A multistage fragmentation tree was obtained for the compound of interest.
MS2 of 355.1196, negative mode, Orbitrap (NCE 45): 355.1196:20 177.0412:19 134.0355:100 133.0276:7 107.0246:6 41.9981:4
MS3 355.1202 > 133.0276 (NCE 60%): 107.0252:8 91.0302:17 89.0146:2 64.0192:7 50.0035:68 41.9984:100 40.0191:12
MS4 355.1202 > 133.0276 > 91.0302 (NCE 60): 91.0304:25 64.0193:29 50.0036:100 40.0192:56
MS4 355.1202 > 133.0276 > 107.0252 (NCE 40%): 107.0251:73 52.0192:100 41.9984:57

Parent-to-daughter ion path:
C21H15N4O2- -(C15H12NO)-> C6H3N3O- -(CNO)-> C5H3N2-
C21H15N4O2- -(C15H12NO)-> C6H3N3O- -(CN)-> C5H3N2O-
1. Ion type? [M-H]-
2. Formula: C21H16N4O2
3. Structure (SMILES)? O=C(c1ccc2[nH]c(=O)[nH]c2n1)N1Cc2ccccc2-c2ccccc2C1
